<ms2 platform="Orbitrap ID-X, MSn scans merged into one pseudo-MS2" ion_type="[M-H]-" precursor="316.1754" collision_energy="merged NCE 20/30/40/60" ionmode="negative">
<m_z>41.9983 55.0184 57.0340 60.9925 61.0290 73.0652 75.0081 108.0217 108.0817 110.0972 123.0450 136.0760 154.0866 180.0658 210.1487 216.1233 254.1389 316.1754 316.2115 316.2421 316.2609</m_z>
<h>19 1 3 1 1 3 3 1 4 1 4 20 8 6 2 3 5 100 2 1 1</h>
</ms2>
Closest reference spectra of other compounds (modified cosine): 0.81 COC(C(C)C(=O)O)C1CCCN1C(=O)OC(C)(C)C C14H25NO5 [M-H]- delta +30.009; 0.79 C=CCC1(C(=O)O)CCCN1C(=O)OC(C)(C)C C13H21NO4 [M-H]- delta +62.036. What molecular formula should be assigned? C15H27NO6. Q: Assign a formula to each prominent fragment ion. 254.1389 C13H20NO4-; 180.0658 C9H10NO3-; 154.0866 C8H12NO2-; 136.0760 C8H10NO-; 41.9983 CNO-. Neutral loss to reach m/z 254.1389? C2H6O2. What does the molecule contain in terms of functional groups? carboxylic acid; methoxy; carbamate; pyrrolidine. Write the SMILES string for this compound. CC(C(=O)O)C(OCOC)C1CCCN1C(=O)OC(C)(C)C. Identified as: Monomethyl auristatin E intermediate-2.
